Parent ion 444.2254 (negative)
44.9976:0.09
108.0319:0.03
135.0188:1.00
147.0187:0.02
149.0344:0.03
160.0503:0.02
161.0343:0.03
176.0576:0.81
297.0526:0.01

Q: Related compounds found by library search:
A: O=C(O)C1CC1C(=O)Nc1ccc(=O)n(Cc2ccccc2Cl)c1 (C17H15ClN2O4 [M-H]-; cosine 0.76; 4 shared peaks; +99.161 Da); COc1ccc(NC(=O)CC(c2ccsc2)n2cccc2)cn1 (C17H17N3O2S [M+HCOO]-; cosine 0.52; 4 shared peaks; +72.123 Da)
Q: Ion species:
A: [M+HCOO]-
Q: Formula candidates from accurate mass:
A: C13H31ClFN9O2 (-0.3 ppm), C21H29N5O3 (+0.4 ppm), C15H30N9O2P (+3.0 ppm), C21H32ClF2N3 (+4.8 ppm); 26 CHNOPSFCl formulas within 5 ppm
Q: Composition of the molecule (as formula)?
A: C21H29N5O3
Q: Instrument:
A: Orbitrap ID-X
Q: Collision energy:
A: 60% (normalized)
